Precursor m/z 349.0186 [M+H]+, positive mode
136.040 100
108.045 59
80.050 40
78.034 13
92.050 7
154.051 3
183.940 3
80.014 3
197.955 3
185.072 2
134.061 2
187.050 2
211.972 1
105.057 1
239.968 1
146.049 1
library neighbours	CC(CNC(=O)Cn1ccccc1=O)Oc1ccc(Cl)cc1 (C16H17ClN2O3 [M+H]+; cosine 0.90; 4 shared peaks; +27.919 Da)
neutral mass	348.0110
formula	C15H13BrN2O3
rdbe	10
smiles	c12c(Br)cccc1N(C(=O)c1coc(C3CC3)n1)CCO2
instrument	Bruker timsTOF Pro 2
collision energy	60 eV
ccs	172.8
